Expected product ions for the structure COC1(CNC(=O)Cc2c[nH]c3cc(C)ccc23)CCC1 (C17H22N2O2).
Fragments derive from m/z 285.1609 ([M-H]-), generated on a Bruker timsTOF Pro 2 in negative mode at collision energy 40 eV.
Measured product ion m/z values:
285.157 -> I=8
257.144 -> I=2
257.132 -> I=4
144.082 -> I=100
142.067 -> I=56
130.066 -> I=7
CCS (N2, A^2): 168.4
